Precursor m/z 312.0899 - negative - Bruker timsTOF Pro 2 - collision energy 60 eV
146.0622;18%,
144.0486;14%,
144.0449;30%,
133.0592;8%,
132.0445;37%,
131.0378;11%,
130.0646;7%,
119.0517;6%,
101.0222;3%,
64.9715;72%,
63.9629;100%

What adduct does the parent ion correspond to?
[M-H]-
Uncharged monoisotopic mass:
313.0984
Formulas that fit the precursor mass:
C11H21Cl2N3O3 (+3.8 ppm), C14H19NO5S (-3.9 ppm), C18H19NS2 (+4.1 ppm), C9H18Cl2FN7 (-4.2 ppm), C9H19N3O7S (+9.0 ppm); 44 CHNOPSFCl formulas within 10 ppm
Formula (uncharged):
C14H19NO5S
In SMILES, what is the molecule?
COc1ccc2c(c1)CN(S(=O)(=O)CCCC(=O)O)CC2
